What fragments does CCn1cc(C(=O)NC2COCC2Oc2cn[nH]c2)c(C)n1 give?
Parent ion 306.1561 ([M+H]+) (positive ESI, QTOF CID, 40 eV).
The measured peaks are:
137.0717 100
109.0404 70
206.1296 12
